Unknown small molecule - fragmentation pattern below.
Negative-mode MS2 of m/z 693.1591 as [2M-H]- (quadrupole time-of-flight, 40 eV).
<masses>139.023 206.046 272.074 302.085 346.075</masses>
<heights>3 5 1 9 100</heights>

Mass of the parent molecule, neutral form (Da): 347.0827
Which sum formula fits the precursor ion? C34H33N2O10S2-
Formula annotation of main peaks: 346.075 C17H16NO5S-, 302.085 C16H16NO3S-, 206.046 C10H8NO4-, 139.023 C7H7OS-
Deduce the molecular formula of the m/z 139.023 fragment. C7H7OS-
Best-fit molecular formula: C17H17NO5S
Calc. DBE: 10
Enter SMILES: COCc1cc(NC(=O)c2cc3c(s2)CCOC3)cc(C(=O)O)c1
